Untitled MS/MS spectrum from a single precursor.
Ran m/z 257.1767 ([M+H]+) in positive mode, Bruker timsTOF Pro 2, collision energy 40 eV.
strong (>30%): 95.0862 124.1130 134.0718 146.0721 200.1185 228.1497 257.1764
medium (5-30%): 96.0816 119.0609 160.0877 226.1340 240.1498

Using [M+H]+, the arithmetic 257.1767 - 1.0073 gives 256.1694 Da for M.
Mass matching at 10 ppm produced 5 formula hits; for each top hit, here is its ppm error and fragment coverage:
C12H21FN4O -2.0 ppm, 43%
C15H20N4 +2.4 ppm, 100%
C14H25ClN2 -4.7 ppm, 30%
C9H22F2N4O2 -6.5 ppm, 0%
C14H24O4 +7.7 ppm, 7%
Fragments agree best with C15H20N4, which has 8 rings plus double bonds and a +2.4 ppm error.
Subformula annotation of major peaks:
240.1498 C15H18N3+, loss of ammonia (H3N)
228.1497 C14H18N3+, loss of CH3N
200.1185 C12H14N3+, loss of C3H7N
160.0877 C9H10N3+, loss of C6H11N
146.0721 C8H8N3+, loss of C7H13N
134.0718 C7H8N3+, loss of C8H13N
124.1130 C8H14N+, loss of C7H7N3
119.0609 C7H7N2+, loss of C8H14N2
95.0862 C7H11+, loss of C8H10N4
Annotation: N1CCC2(CCCN(c3nc4ccccc4[nH]3)C2)C1, C15H20N4
